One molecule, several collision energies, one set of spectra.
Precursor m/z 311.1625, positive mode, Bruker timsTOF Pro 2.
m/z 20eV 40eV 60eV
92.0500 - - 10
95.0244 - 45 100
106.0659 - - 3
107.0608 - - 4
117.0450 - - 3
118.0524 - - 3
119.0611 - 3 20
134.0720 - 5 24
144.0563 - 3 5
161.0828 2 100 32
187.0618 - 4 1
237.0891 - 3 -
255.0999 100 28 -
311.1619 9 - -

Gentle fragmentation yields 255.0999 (C12H11N6O+) as the main ion, while stronger fragmentation makes 95.0244 (C4H3N2O+) the main ion.
adduct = [M+H]+
fragments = 255.0999 C12H11N6O+; 161.0828 C8H9N4+; 134.0720 C7H8N3+; 119.0611 C7H7N2+; 95.0244 C4H3N2O+; 92.0500 C6H6N+
formula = C16H18N6O
smiles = CC(C)(C)n1cc(C(=O)Nc2cccc(-c3nnc[nH]3)c2)cn1
name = 1-tert-butyl-N-[3-(4H-1,2,4-triazol-3-yl)phenyl]-1H-pyrazole-4-carboxamide
